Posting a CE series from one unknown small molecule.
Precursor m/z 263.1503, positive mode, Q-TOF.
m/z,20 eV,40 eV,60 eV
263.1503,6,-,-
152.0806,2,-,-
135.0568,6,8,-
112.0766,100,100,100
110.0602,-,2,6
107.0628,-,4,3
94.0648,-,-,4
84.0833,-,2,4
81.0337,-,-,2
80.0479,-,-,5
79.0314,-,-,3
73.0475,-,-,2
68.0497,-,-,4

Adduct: [M+H]+
Give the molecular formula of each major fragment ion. 112.0766 C6H10NO+
What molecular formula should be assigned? C13H18N4O2
Assigned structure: CCc1ncncc1C(=O)NC1CCN(C)C(=O)C1
